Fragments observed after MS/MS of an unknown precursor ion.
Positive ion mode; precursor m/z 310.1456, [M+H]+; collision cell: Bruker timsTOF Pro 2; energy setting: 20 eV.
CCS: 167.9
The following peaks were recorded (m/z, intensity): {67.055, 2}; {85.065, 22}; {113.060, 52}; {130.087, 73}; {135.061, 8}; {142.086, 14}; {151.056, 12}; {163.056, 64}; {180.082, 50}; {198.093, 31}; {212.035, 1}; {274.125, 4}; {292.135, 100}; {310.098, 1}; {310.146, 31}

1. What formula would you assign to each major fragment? 292.135 C16H19FNO3+; 163.056 C10H8FO+; 130.087 C6H12NO2+
2. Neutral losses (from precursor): H2O (water) to 292.135
3. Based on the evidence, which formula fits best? C16H20FNO4
4. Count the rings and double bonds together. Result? 7
5. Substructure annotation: carboxylic acid; amide; benzene ring; aryl fluoride
6. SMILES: O=C(O)C(CNC(=O)C1CCCOC1)Cc1cccc(F)c1
7. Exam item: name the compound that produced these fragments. 2-[(3-fluorophenyl)methyl]-3-[(oxan-3-yl)formamido]propanoic acid
